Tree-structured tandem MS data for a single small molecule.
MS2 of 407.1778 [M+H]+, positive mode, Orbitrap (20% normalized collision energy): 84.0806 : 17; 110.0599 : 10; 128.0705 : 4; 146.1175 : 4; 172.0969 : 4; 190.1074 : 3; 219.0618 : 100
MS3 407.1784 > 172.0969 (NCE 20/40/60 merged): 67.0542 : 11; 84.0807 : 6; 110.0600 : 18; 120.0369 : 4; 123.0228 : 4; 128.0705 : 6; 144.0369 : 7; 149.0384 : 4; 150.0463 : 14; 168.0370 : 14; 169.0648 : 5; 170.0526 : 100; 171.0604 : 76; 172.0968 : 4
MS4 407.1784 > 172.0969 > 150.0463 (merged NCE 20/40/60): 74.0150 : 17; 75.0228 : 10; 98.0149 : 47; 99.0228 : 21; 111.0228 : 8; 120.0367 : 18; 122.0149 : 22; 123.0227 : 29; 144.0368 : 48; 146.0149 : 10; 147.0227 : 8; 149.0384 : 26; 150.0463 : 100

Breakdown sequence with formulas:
C21H25F2N2O4+ -(C13H11F2NO)-> C8H14NO3+
formula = C21H24F2N2O4
smiles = O=C(NCc1ccc(Oc2ccccc2F)c(F)c1)N1CCC(OCCO)CC1
